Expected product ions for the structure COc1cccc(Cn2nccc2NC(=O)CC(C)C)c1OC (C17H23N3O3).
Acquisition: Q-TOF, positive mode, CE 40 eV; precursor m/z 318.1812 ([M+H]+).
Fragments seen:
    91.055 [12]
    121.065 [2]
    135.045 [13]
    136.053 [100]
    151.076 [9]
